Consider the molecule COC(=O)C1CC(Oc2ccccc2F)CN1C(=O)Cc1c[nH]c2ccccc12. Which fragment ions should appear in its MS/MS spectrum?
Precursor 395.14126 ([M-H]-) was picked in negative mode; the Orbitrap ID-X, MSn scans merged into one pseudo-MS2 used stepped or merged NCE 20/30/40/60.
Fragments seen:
- mz = 41.00301, i = 8
- mz = 65.00299, i = 16
- mz = 91.01860, i = 19
- mz = 111.02468, i = 100
- mz = 146.06045, i = 3
- mz = 156.04483, i = 5
- mz = 251.08156, i = 11
- mz = 395.14024, i = 4
